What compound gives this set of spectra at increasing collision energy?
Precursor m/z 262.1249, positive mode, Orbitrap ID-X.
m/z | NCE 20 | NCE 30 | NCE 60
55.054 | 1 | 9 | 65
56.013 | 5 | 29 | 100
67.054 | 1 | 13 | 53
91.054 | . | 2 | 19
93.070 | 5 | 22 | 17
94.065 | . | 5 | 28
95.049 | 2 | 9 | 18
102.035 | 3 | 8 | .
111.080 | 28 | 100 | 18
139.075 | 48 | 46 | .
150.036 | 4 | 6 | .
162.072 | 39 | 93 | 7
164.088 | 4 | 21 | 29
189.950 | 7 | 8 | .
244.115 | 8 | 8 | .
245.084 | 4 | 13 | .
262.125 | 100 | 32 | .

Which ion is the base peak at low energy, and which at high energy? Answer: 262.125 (C12H18F2NO3+) and 56.013 (C2H2NO+), respectively.
Which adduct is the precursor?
[M+H]+
Which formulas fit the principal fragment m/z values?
164.088 C7H12F2NO+; 162.072 C7H10F2NO+; 139.075 C8H11O2+; 111.080 C7H11O+; 95.049 C6H7O+; 94.065 C6H8N+; 93.070 C7H9+; 91.054 C7H7+
Molecular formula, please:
C12H17F2NO3
Inferred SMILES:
CC1(C)OCC2CC21C(=O)N1CC(OC(F)F)C1
